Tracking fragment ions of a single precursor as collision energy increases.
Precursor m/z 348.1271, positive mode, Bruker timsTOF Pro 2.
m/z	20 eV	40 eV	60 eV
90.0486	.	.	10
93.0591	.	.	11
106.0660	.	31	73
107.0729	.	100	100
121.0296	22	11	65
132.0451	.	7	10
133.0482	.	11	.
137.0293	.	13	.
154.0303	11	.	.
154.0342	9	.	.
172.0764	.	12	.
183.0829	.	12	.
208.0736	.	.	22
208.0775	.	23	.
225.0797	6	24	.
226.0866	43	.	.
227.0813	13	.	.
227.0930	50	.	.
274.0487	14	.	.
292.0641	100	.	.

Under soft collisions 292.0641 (C14H14NO4S+) leads; under hard collisions 107.0729 (C7H9N+) leads.
Question: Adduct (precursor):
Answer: [M+H]+
Question: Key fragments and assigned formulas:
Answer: 292.0641 C14H14NO4S+; 227.0930 C14H13NO2+; 226.0866 C14H12NO2+; 225.0797 C14H11NO2+; 208.0775 C11H14NOS+; 183.0829 C10H15OS+; 132.0451 C8H6NO+; 121.0296 C7H5O2+
Question: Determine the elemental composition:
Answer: C18H21NO4S
Question: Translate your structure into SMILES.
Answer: CC(C)(C)S(=O)(=O)Cc1cccc(NC(=O)c2ccccc2O)c1
